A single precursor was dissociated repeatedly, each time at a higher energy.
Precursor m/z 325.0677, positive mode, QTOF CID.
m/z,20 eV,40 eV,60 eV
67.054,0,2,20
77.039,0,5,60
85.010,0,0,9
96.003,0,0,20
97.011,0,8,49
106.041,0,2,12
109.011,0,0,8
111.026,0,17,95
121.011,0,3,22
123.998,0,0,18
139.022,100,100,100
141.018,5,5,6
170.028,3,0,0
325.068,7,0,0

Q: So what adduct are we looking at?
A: [M+H]+
Q: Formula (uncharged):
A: C14H16N2O3S2
Q: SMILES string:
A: CCOC(=O)c1csc(CNC(=O)c2sccc2CC)n1
